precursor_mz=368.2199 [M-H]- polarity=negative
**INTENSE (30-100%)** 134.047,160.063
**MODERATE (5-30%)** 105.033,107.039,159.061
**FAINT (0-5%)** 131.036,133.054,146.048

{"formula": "C19H27N7O", "fragments": "160.063 C7H6N5-; 134.047 C5H4N5-; 131.036 C6H3N4-", "smiles": "c1cn(CC)c(C2OCCCC2Nc2ncnc3c2cnn3C(C)(C)C)n1", "instrument": "Bruker timsTOF Pro 2", "collision_energy": "60 eV", "ccs": "196.3"}
